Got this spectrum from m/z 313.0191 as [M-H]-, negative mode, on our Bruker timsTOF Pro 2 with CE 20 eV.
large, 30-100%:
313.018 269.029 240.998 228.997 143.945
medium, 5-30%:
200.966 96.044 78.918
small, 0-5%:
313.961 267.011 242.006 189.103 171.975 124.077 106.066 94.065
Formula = C12H15BrN2O3
Smiles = CCn1cc(Br)cc1C(=O)N(CC(=O)O)C1CC1
